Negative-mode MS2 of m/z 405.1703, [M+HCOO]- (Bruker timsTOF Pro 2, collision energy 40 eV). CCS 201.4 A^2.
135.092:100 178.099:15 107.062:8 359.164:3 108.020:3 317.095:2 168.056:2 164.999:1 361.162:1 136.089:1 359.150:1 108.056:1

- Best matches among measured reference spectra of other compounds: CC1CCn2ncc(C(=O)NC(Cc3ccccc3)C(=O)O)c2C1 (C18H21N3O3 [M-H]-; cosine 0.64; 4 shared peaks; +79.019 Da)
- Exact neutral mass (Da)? 360.1717
- Candidate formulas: C19H25ClN4O (+1.1 ppm), C24H24O3 (-1.2 ppm), C14H25FN6O2S (-6.3 ppm), C15H20F4N6 (+9.8 ppm), C19H24N2O5 (+9.9 ppm); 67 CHNOPSFCl formulas within 10 ppm
- So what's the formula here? C19H25ClN4O
- Write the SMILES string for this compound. CN(C)C(CNC(=O)Cc1n[nH]c2c1CCCC2)c1ccccc1Cl
